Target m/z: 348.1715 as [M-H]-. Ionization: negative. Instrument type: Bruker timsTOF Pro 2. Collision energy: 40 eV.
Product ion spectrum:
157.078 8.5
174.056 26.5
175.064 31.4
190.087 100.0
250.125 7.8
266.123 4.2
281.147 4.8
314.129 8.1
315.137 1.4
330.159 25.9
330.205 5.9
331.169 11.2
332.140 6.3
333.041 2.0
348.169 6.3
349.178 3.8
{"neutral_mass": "349.1790", "precursor_ion": "C21H22N3O2-", "fragments": "190.087 C11H12NO2-; 175.064 C10H9NO2-; 174.056 C10H8NO2-", "formula": "C21H23N3O2", "rdbe": "12", "groups": "amide, phenol, benzene ring, imidazole", "smiles": "Oc1ccc(C(C)(C)C)cc1NC(=O)c1cccc(Cn2ccnc2)c1", "name": "N-(5-tert-butyl-2-hydroxyphenyl)-3-[(1H-imidazol-1-yl)methyl]benzamide"}
